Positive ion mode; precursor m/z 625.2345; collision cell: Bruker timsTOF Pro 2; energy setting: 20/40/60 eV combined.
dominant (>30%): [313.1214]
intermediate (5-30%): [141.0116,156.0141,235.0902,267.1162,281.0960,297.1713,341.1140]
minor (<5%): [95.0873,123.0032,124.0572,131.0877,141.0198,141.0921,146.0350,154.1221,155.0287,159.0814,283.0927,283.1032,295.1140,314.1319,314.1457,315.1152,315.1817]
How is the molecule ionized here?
[2M+H]+
Formula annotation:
C14H20N2O4S
Main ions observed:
313.1214 C14H21N2O4S+, 267.1162 C13H19N2O2S+, 235.0902 C12H15N2OS+, 141.0116 C5H5N2OS+, 95.0873 C7H11+
Structure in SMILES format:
COCc1ncsc1C(=O)NC1(C(=O)O)CCCCCC1
Compound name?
1-[4-(methoxymethyl)-1,3-thiazole-5-amido]cycloheptane-1-carboxylic acid
